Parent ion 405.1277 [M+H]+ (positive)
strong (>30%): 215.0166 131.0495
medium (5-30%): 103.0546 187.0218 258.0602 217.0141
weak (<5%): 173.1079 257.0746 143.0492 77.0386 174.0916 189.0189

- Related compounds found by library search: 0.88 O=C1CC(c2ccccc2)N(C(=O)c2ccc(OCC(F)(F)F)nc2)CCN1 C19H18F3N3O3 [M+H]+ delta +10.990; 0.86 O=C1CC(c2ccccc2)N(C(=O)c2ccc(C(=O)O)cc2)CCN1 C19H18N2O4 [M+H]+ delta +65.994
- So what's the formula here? C23H20N2O3S
- Identify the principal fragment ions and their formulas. 258.0602 C14H12NO2S+, 215.0166 C12H7O2S+, 187.0218 C11H7OS+, 131.0495 C9H7O+, 103.0546 C8H7+
- Which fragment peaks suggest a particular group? 77.0386 = phenyl
- Elucidated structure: O=C1CC(c2ccccc2)N(C(=O)c2cc3c(s2)-c2ccccc2OC3)CCN1
- MS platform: Bruker timsTOF Pro 2
- Which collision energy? 40 eV
- Collision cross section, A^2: 197.1
